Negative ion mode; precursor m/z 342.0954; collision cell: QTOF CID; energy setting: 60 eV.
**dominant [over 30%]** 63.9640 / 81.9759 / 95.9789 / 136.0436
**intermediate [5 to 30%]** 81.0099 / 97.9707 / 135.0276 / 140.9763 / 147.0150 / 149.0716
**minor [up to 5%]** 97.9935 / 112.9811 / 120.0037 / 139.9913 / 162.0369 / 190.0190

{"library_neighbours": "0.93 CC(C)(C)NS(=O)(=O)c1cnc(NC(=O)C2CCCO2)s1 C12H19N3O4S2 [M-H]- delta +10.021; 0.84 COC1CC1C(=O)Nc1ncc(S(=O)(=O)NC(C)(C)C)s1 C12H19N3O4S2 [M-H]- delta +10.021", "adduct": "[M-H]-", "neutral_mass": "343.1024", "formula": "C14H21N3O3S2", "fragments": "136.0436 C4H10NO2S-; 95.9789 C3N2S-; 81.9759 C3NS-; 63.9640 O2S-", "groups": "amide, sulfonamide, thiazole", "smiles": "CC(C)(C)NS(=O)(=O)c1cnc(NC(=O)C2(C)C=CCC2)s1", "name": "N-[5-(tert-butylsulfamoyl)-1,3-thiazol-2-yl]-1-methylcyclopent-2-ene-1-carboxamide"}
